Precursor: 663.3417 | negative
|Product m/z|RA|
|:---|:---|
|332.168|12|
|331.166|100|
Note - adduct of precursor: [2M-H]-
Molecular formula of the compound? C18H24N2O4
Write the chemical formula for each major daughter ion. 331.166 C18H23N2O4-
Instrument: Bruker timsTOF Pro 2
Energy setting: 20 eV
CCS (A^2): 254.7
